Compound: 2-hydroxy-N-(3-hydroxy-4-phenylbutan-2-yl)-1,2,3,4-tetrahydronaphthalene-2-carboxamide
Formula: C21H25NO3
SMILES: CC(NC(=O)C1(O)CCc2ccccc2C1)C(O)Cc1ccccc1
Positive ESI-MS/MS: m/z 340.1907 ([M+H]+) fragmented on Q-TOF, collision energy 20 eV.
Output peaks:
# mass, intensity %
88.0397, 14
91.0549, 13
129.0702, 3
131.0863, 87
147.0813, 5
148.1131, 78
157.0660, 5
166.1234, 23
174.0922, 4
192.1029, 37
200.1080, 2
218.1178, 2
304.1696, 12
322.1818, 100
340.1923, 69
